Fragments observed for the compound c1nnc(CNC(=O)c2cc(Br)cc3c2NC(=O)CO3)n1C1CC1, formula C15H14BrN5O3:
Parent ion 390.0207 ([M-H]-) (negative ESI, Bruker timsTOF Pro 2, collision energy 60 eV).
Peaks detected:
#Product m/z;RelativeIntensity
78.919;999
197.956;365
225.951;66
195.940;36
238.946;22
Collision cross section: 177.9
